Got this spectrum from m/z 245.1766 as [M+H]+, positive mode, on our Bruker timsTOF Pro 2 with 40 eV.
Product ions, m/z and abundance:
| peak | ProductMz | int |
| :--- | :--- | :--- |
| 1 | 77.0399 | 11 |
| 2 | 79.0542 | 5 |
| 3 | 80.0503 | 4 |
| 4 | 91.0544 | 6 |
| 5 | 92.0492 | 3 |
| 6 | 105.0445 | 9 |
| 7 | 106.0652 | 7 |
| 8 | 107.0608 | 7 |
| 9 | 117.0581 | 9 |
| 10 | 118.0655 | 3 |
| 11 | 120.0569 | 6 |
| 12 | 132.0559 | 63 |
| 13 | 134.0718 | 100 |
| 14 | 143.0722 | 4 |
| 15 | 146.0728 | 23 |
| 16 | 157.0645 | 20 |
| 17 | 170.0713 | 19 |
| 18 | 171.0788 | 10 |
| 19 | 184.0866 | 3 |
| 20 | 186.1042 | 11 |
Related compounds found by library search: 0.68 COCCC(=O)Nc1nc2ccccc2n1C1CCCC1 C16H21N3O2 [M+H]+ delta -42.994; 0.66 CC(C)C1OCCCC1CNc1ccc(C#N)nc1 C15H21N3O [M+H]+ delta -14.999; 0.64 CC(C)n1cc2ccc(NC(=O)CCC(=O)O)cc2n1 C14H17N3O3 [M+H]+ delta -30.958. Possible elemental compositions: C14H20N4 (+2.2 ppm), C13H25ClN2 (-5.3 ppm), C13H24O4 (+7.6 ppm); 4 CHNOPSFCl formulas within 10 ppm. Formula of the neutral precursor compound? C14H20N4. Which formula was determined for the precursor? C14H21N4+. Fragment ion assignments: 170.0713 C10H8N3+, 157.0645 C9H7N3+, 146.0728 C8H8N3+, 134.0718 C7H8N3+, 132.0559 C7H6N3+. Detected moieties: secondary amine, pyridine, pyrazole. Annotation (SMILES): C=C(C)CNCc1cnc2c(cnn2C(C)C)c1.
